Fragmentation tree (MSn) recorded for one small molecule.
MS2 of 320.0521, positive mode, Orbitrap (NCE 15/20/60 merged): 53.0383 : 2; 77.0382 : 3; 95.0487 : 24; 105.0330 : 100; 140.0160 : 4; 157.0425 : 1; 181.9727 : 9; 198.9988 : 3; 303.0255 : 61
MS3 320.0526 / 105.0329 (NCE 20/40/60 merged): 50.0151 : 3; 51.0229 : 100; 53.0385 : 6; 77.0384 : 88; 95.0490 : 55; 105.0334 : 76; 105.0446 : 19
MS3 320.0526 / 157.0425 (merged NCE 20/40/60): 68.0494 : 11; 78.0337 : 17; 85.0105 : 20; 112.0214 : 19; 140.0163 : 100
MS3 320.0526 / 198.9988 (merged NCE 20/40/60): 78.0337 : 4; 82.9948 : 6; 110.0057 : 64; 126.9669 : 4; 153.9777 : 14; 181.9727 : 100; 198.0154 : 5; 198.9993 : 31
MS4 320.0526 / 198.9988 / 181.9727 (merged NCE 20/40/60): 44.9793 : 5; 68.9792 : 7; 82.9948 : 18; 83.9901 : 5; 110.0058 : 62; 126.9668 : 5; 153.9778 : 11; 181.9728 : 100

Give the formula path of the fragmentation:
C14H14N3O2S2+, minus C7H9N3OS2 gives C7H5O+
C14H14N3O2S2+, minus C8H5NOS gives C6H9N2OS+
C14H14N3O2S2+, minus C7H7NO gives C7H7N2OS2+, minus H3N gives C7H4NOS2+
In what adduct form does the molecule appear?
[M+H]+
Which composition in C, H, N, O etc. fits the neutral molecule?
C14H13N3O2S2
Molecular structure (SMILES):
Cc1cc(C(N)=O)c(NC(=S)NC(=O)c2ccccc2)s1
